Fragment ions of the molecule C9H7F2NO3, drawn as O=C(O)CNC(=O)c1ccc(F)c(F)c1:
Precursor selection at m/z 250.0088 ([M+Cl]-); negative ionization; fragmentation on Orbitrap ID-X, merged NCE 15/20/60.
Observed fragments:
strong (>30%): 113.021 214.032
medium (5-30%): 93.015 170.042
weak (<5%): 106.030
